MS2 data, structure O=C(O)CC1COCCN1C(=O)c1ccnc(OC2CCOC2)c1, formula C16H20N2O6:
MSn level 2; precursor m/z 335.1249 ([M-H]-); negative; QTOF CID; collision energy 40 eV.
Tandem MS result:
HIGH, >30%	93.023 [C5H3NO-], 164.072 [C9H10NO2-]
MID, 5-30%	94.031 [C5H4NO-], 233.094 [C12H13N2O3-]
LOW, <5%	134.061 [C8H8NO-], 163.052 [C8H7N2O2-]
